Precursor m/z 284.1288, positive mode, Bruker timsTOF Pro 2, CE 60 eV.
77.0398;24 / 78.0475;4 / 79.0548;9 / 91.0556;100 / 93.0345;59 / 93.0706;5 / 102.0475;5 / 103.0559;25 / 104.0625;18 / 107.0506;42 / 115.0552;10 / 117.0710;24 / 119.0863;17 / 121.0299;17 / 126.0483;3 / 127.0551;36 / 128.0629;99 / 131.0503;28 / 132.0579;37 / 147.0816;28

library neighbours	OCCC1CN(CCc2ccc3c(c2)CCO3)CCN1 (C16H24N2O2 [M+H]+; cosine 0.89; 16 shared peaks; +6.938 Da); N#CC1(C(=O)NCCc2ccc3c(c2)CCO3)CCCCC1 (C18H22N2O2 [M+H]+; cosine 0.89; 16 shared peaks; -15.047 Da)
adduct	[M+H]+
candidate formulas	C17H17NO3 (+2.4 ppm), C7H18FN7O2S (-4.1 ppm), C12H26ClNS2 (+7.1 ppm); 24 CHNOPSFCl formulas within 10 ppm
formula	C17H17NO3
precursor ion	C17H18NO3+
diagnostic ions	107.0506 = hydroxybenzyl, 91.0556 = benzyl/tropylium, 77.0398 = phenyl
rdbe	10
groups	amide, phenol, benzene ring
smiles	C(CNC(=O)c1cccc(O)c1)c1ccc2c(c1)CCO2
